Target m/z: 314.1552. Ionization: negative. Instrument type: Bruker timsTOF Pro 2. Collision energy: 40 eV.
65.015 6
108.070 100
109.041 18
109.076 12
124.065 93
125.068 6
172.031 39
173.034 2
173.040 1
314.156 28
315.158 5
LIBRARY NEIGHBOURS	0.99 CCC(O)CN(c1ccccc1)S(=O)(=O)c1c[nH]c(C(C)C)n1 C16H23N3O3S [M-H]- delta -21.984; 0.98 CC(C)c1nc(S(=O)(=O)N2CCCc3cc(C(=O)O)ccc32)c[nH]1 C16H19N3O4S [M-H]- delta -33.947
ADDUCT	[M-H]-
CANDIDATE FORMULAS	C14H23ClFN5 (-0.4 ppm), C22H21NO (+0.5 ppm), C14H22F5NO (+1.0 ppm), C14H25N3O3S (+2.6 ppm), C16H23F2NO3 (-6.7 ppm); 29 CHNOPSFCl formulas within 10 ppm
FORMULA	C14H25N3O3S
GROUPS	sulfonamide, piperidine, imidazole
NAME	3-(ethoxymethyl)-1-{[2-(propan-2-yl)-1H-imidazol-4-yl]sulfonyl}piperidine
SMILES	C1C(COCC)CCCN1S(=O)(=O)c1c[nH]c(C(C)C)n1
